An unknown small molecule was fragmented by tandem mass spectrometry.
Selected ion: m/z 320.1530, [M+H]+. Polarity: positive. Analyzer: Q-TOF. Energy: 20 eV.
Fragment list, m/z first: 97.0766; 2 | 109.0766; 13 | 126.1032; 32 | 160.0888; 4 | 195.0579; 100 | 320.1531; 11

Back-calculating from [M+H]+, 320.1530 - 1.0073 yields a neutral mass of 319.1457 Da.
formula_candidates=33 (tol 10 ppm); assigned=C17H22ClN3O; error=+1.8 ppm; rdbe=8
Major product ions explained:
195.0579 C11H12ClO+, loss of C6H11N3
126.1032 C6H12N3+, loss of C11H11ClO
109.0766 C6H9N2+, loss of C11H14ClNO
Likely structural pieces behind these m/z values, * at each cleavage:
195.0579 *C1CCCc2c(OC)ccc(Cl)c21
126.1032 *NCc1cc(C)nn1C
109.0766 *Cc1cc(C)nn1C
We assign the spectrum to 8-chloro-N-[(1,3-dimethyl-1H-pyrazol-5-yl)methyl]-5-methoxy-1,2,3,4-tetrahydronaphthalen-1-amine, formula C17H22ClN3O, SMILES COc1ccc(Cl)c2c1CCCC2NCc1cc(C)nn1C.
